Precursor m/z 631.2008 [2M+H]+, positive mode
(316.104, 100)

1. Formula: C14H21NO3S2
2. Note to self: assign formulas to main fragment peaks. 316.104 C14H22NO3S2+
3. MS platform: Bruker timsTOF Pro 2
4. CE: 20 eV
5. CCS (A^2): 233.9
